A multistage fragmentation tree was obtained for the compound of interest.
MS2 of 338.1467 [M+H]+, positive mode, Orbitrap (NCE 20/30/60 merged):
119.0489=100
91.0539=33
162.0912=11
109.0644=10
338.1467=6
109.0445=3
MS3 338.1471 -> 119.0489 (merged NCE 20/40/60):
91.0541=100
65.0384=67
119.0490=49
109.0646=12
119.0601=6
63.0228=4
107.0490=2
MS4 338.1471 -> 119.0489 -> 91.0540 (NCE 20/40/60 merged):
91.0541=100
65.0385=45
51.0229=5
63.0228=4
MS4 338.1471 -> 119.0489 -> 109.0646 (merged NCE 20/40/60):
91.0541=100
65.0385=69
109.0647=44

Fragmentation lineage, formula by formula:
C17H19F3N3O+ -(C9H12F3N3)-> C8H7O+ -(CO)-> C7H7+
- Determine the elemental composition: C17H18F3N3O
- Molecular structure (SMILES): Cc1ccccc1C(=O)NCCn1nc(C(F)(F)F)cc1C1CC1
